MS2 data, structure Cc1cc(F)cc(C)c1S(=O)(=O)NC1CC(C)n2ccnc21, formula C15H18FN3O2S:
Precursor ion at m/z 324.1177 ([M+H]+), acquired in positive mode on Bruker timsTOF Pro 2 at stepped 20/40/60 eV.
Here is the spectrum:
x <- c(68.0379, 81.0456, 82.0532, 95.0483, 95.0614, 106.0532, 108.0562, 119.0610, 121.0768, 123.0612, 136.0877, 137.0954, 324.1188)
i <- c(3, 5, 3, 3, 2, 20, 2, 12, 100, 5, 3, 3, 99)
ann <- c("C3H4N2+", NA, "C4H6N2+", NA, NA, NA, "C5H6N3+", NA, NA, "C8H8F+", NA, NA, "C15H19FN3O2S+")
CCS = 171.5
